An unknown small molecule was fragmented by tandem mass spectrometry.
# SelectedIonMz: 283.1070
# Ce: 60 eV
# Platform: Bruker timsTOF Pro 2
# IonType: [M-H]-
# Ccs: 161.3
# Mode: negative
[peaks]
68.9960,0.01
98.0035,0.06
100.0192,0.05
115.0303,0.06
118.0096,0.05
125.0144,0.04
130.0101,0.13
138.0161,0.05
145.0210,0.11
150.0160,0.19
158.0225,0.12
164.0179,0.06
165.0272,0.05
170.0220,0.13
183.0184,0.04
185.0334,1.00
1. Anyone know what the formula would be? C14H15F3N2O
2. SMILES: N#Cc1ccc(NC2CCCCC2O)cc1C(F)(F)F
